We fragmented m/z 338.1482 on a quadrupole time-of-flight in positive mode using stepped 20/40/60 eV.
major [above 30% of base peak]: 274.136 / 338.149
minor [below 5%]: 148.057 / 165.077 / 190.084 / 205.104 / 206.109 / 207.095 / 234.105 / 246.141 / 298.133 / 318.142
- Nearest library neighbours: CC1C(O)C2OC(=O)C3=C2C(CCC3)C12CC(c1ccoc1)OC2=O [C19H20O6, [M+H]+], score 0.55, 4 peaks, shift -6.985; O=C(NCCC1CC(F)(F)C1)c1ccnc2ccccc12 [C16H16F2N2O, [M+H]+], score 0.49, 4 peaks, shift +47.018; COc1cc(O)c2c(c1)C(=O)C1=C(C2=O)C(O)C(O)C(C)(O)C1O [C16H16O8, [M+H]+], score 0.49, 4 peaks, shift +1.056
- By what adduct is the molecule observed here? [M+H]+
- Formulas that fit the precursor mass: C17H18F3N3O (+2.2 ppm), C16H29Cl2NS (+3.4 ppm), C20H17F2N3 (+5.5 ppm), C12H21F2N5O2S (+7.5 ppm); 48 CHNOPSFCl formulas within 10 ppm
- Formula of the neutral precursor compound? C17H18F3N3O
- What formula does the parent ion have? C17H19F3N3O+
- Annotate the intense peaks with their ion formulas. 274.136 C15H17FN3O+; 234.105 C12H13FN3O+
- Does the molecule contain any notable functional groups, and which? amide, benzene ring, pyrazole, aryl fluoride
- Propose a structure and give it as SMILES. c1c(NC(=O)C2(C)CC(F)(F)C2)ccc(-n2nc(C)cc2C)c1F
